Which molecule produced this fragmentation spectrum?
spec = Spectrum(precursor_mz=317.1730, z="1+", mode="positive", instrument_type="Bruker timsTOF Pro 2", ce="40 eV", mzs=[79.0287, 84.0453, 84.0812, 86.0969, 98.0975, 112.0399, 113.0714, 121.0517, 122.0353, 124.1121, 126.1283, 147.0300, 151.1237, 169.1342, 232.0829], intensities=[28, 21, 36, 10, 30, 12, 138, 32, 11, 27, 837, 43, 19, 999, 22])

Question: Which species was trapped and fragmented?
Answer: [M+H]+
Question: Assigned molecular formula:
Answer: C15H20N6O2
Question: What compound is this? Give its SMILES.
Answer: CC(CN1CCCCC1)NC(=O)c1nc(-c2cnccn2)no1
